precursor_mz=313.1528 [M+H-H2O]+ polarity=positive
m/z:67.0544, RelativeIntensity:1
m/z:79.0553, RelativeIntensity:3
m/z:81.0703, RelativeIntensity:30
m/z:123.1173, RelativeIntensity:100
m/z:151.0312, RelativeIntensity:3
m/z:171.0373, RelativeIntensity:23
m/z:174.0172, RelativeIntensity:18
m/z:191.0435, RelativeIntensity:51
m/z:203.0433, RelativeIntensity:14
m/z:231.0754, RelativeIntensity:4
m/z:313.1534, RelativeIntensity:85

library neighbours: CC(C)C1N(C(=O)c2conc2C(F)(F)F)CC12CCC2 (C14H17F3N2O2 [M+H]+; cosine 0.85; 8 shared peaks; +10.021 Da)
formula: C16H21F3N2O2
fragments: 191.0435 C7H6F3N2O+, 174.0172 C7H3F3NO+, 171.0373 C7H5F2N2O+, 123.1173 C9H15+, 81.0703 C6H9+
rdbe: 6
smiles: CC(O)(CNC(=O)c1ccncc1C(F)(F)F)C1CCCCC1
instrument: Bruker timsTOF Pro 2
collision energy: 20 eV
ccs: 166.9
